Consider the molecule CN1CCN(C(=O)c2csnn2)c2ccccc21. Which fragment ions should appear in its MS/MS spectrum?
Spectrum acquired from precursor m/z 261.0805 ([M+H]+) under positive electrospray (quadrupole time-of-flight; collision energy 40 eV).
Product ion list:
84.974	5
118.066	5	C8H8N+
119.061	4	C7H7N2+
130.065	6	C9H8N+
132.069	4	C8H8N2+
133.077	48	C8H9N2+
147.092	29	C9H11N2+
148.100	100	C9H12N2+
156.068	5	C10H8N2+
157.077	19	C10H9N2+
159.068	5	C5H11N4S+
171.092	19
172.099	17
185.071	13
199.087	18
200.094	10
Collision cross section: 153.2
